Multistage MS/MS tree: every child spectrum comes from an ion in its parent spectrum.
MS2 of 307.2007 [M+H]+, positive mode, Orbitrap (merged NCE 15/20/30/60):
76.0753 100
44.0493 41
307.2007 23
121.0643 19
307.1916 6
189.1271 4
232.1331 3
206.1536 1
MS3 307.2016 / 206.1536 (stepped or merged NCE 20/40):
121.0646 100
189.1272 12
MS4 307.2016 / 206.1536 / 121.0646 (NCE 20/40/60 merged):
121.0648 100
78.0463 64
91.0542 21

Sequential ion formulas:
C17H27N2O3+, minus C4H7NO2 gives C13H20NO+, minus C5H11N gives C8H9O+
Q: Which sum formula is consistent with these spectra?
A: C17H26N2O3
Q: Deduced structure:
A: COCCNC(=O)NCC1(c2ccc(OC)cc2)CCCC1
